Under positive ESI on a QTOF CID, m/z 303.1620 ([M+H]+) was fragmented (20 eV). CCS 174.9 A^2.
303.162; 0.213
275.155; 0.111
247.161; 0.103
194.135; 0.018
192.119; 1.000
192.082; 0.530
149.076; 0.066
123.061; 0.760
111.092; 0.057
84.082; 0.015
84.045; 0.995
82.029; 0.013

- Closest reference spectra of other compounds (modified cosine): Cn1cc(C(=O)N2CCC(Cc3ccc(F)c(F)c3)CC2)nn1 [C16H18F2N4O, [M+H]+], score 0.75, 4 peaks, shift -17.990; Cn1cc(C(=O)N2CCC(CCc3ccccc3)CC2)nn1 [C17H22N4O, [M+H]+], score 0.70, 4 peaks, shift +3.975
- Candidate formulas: C16H19FN4O (+1.4 ppm), C13H20F2N4O2 (-2.3 ppm), C14H24FN2O2P (-4.0 ppm), C15H23FO5 (+5.9 ppm), C10H21F3N4O3 (-6.1 ppm); 25 CHNOPSFCl formulas within 10 ppm
- Composition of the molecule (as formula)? C16H19FN4O
- Major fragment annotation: 192.119 C12H15FN+, 123.061 C8H8F+, 84.045 C4H6NO+
- Best-matching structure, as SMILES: Cc1cc(F)ccc1C1CCN(C(=O)c2cn(C)nn2)CC1
- Name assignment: 4-(4-fluoro-2-methylphenyl)-1-(1-methyl-1H-1,2,3-triazole-4-carbonyl)piperidine
